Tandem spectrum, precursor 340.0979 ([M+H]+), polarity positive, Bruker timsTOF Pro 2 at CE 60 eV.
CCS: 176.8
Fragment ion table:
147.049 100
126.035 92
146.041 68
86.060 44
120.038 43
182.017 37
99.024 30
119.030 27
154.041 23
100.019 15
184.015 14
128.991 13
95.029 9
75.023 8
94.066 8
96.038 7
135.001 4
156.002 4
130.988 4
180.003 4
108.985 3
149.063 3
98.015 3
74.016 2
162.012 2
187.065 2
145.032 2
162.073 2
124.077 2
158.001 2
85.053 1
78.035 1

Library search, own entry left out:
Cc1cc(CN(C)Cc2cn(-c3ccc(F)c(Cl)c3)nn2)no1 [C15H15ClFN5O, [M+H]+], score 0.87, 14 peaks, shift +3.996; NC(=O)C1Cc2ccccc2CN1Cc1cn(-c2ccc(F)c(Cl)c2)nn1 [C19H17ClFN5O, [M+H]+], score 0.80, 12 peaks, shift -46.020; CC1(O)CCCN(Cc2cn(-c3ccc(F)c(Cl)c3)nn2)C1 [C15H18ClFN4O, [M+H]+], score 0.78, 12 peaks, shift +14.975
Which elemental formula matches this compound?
C14H15ClFN5O2
What's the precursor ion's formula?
C14H16ClFN5O2+
What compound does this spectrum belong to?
4-{[1-(3-chloro-4-fluorophenyl)-1H-1,2,3-triazol-4-yl]methyl}morpholine-3-carboxamide
Structure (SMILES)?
NC(=O)C1COCCN1Cc1cn(-c2ccc(F)c(Cl)c2)nn1
